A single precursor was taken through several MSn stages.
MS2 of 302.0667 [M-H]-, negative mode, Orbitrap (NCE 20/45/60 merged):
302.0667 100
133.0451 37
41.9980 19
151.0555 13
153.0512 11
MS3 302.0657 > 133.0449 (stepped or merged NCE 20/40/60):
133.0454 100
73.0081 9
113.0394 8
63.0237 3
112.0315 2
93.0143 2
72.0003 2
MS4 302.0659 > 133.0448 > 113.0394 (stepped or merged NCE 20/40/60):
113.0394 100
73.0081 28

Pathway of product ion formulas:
C13H14F2NO3S- -(C4H8FNO3S)-> C9H6F- -(FH)-> C9H5-
Elemental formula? C13H15F2NO3S. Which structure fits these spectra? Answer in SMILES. CCCS(=O)(=O)NC(=O)c1cc(C2CC2)c(F)cc1F. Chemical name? 5-Cyclopropyl-2,4-difluoro-N-(propylsulfonyl)benzamide.
